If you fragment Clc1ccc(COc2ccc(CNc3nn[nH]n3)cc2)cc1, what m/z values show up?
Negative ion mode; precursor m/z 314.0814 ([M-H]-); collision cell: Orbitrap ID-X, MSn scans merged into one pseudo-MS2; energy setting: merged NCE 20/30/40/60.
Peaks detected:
(83.0232, 100%),(145.0407, 99%),(314.0811, 74%),(40.0065, 33%),(118.0299, 27%),(146.0484, 24%),(42.0094, 20%),(271.0639, 18%),(90.0349, 11%),(84.0309, 4%),(217.0425, 3%),(93.0346, 3%)
